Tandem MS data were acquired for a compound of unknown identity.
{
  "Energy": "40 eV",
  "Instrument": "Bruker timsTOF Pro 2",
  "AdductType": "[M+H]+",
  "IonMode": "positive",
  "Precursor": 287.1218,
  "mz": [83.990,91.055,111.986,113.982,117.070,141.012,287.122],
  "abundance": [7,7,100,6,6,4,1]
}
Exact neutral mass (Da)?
286.1140
Assign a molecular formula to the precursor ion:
C16H19N2OS+
Fragmentation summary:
141.012 C5H5N2OS+; 117.070 C9H9+; 111.986 C4H2NOS+; 91.055 C7H7+; 83.990 C3H2NS+
What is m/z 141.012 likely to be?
C5H5N2OS+
Which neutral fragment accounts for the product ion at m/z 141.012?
C11H14
Which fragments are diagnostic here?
91.055 = benzyl/tropylium
Formula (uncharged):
C16H18N2OS
Rings/DBs:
9
Q: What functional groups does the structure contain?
amide; benzene ring; piperidine; thiazole
Report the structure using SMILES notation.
CC1CN(C(=O)c2cscn2)CCC1c1ccccc1
